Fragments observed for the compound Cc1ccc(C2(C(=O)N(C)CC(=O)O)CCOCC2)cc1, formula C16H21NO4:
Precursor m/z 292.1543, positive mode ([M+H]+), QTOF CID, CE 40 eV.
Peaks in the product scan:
117.071 999 C9H9+
105.071 788 C8H9+
145.102 784 C11H13+
119.086 639 C9H11+
131.086 528 C10H11+
157.102 243 C12H13+
175.112 207 C12H15O+
142.078 188 C11H10+
